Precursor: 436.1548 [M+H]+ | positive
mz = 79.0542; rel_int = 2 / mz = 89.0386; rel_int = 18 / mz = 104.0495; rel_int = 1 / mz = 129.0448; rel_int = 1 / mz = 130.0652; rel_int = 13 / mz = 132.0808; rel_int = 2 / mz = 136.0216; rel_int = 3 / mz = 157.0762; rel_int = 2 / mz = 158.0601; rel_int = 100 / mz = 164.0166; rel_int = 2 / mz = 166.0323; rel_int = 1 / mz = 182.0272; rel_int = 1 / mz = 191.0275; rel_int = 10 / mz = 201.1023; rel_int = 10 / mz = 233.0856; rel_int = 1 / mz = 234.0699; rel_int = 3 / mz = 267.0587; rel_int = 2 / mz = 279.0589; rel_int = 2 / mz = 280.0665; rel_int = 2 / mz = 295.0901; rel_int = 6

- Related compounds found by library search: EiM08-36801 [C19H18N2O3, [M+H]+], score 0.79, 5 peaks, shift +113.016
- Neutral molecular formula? C21H21N7O2S
- Interpreted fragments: 201.1023 C12H13N2O+, 158.0601 C10H8NO+, 130.0652 C9H8N+
- Output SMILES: Cn1c(C(=O)NCCNC(=O)c2c(-n3cnnn3)sc3c2CCC3)cc2ccccc21
- Instrument: Orbitrap ID-X
- Energy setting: NCE 60%
